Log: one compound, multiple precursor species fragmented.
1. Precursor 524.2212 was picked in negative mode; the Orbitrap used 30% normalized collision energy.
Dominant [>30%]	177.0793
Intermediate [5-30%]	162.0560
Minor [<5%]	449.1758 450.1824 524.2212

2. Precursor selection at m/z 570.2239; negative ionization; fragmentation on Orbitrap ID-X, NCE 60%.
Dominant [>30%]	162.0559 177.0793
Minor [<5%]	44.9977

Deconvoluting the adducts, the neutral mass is 525.2285 from 524.2212 as [M-H]-; 525.2257 from 570.2239 as [M+HCOO]-.
formula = C31H31N3O5
fragments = from the [M-H]- precursor, 177.0793 C10H11NO2-, 162.0560 C9H8NO2-
class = Organoheterocyclic compounds > Diazanaphthalenes > Benzodiazines
smiles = COc1ccc(C2Nc3ccccc3C(=O)N2Cc2ccco2)cc1COc1c(C)cc(NC(C)=O)cc1C
